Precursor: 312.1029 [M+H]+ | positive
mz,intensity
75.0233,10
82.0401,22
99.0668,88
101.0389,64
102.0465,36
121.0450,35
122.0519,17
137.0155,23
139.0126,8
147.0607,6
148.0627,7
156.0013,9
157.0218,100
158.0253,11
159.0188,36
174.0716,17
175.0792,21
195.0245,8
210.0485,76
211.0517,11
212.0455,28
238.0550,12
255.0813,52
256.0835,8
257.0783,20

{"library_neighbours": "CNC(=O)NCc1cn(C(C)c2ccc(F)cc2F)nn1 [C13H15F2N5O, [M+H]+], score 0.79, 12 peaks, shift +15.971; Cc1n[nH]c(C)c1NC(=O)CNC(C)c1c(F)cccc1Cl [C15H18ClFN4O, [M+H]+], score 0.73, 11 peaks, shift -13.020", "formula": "C13H15ClFN5O", "fragments": "255.0813 C11H13ClFN4+, 157.0218 C8H7ClF+, 121.0450 C8H6F+, 101.0389 C8H5+, 99.0668 C3H7N4+", "smiles": "CNC(=O)NCc1cn(C(C)c2cccc(Cl)c2F)nn1", "instrument": "Bruker timsTOF Pro 2", "collision_energy": "20/40/60 eV combined", "ccs": "171.0"}
